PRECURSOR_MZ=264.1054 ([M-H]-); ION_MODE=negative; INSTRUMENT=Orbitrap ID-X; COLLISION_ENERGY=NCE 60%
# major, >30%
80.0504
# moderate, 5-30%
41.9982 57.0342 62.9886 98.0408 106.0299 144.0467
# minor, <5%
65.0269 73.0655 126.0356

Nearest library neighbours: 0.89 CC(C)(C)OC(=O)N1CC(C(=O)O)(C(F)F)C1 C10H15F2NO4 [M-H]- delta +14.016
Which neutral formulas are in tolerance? C11H17F2NO4 (+0.4 ppm), C9H20ClN5S (-0.4 ppm), C7H16FN7OS (+2.1 ppm); 6 CHNOPSFCl formulas within 5 ppm
Molecular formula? C11H17F2NO4
Which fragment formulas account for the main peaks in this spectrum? 144.0467 C6H7FNO2-; 80.0504 C5H6N-; 41.9982 CNO-
Substructure-indicative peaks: 41.9982 = cyanate
In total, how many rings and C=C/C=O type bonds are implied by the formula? 3
Which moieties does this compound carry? carboxylic acid, carbamate, piperidine
Assigned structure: CC(C)(C)OC(=O)N1CCC(F)(F)C(C(=O)O)C1
